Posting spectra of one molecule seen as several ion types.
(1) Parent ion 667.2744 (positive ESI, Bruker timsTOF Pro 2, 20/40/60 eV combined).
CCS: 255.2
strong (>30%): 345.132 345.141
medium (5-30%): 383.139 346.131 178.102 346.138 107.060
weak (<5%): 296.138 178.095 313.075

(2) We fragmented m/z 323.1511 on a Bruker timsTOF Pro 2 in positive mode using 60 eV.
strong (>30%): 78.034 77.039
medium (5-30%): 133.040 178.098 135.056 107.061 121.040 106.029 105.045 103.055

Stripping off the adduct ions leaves 322.1426 from 667.2744 as [2M+Na]+, 322.1438 from 323.1511 as [M+H]+.
formula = C18H18N4O2
fragments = from the [M+H]+ precursor, 178.098 C9H12N3O+; 135.056 C7H7N2O+; 133.040 C7H5N2O+; 78.034 C5H4N+; 77.039 C6H5+
smiles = CCNC(=O)c1ccc(NCc2cc(-c3ccccc3)on2)nc1
